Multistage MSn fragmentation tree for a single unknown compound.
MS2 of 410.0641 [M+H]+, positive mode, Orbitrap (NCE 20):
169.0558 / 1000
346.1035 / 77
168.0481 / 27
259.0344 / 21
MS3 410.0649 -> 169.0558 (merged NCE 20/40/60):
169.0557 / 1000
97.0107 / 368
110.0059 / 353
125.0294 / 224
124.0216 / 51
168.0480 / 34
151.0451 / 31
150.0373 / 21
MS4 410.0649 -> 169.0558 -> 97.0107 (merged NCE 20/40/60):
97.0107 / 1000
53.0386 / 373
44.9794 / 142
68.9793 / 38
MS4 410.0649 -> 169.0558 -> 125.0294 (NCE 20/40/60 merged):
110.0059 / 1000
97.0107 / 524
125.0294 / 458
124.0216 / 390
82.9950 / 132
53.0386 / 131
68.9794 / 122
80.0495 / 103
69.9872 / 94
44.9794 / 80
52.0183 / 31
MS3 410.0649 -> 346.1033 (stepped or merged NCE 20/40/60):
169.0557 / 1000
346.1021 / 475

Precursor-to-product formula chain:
C17H17FN3O4S2+ -(C9H6FN2O3S)-> C8H11NOS+ -(C2H4O)-> C6H7NS+
{"formula": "C17H16FN3O4S2", "class": "Organoheterocyclic compounds > Isoquinolines and derivatives > Isoquinolones and derivatives", "smiles": "O=c1[nH]ccc2cc(F)c(NS(=O)(=O)c3ccc(N4CCC(O)C4)s3)cc12"}
